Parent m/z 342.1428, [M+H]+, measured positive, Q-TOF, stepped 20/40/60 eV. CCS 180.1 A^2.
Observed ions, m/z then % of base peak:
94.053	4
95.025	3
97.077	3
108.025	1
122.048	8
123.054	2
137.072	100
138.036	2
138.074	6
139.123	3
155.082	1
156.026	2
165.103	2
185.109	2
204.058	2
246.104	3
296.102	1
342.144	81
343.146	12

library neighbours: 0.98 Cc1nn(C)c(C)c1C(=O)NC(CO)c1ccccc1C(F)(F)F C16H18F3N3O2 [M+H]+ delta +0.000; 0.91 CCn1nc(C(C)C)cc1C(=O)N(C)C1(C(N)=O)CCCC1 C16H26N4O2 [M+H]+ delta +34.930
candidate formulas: C16H18F3N3O2 (+1.2 ppm), C19H20FN3S (-2.0 ppm), C12H25FN3O3PS (+5.0 ppm), C13H22F3N3O2S (-8.7 ppm), C12H14F3N9 (+9.1 ppm); 58 CHNOPSFCl formulas within 10 ppm
formula: C16H18F3N3O2
groups: amide, benzene ring, pyrazole, aryl fluoride
smiles: CCn1nc(C(C)C)cc1C(=O)Nc1ccc(F)cc1OC(F)F
